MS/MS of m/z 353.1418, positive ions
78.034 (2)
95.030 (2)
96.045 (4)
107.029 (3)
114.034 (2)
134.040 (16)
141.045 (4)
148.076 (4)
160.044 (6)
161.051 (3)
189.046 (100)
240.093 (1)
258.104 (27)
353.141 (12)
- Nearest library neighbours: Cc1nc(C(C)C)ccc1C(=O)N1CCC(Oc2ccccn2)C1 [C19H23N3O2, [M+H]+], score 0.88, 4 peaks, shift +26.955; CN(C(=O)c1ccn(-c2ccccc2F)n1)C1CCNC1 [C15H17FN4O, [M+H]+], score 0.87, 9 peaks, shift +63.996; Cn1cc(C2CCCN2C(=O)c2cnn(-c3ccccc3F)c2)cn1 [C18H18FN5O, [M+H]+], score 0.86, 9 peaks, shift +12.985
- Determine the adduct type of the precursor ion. [M+H]+
- Anyone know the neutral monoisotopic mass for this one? 352.1336
- Candidate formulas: C12H23F3O8 (+0.1 ppm), C19H17FN4O2 (+2.8 ppm), C9H23F2N4O6P (+6.2 ppm), C12H22F2N6S2 (+8.5 ppm), C11H24F4N4S2 (-9.5 ppm); 80 CHNOPSFCl formulas within 10 ppm
- Suggest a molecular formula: C19H17FN4O2
- Tentative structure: O=C(c1ccn(-c2ccccc2F)n1)N1CCC(Oc2ccccn2)C1
- Instrument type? Bruker timsTOF Pro 2
- CE: 20/40/60 eV combined
- CCS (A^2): 184.2
